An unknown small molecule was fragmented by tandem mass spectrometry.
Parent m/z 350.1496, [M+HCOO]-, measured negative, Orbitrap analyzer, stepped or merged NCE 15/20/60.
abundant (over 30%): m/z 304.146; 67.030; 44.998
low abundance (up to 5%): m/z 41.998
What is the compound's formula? C19H19N3O. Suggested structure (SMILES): O=C(NCCCn1ccnc1)c1ccc(-c2ccccc2)cc1.
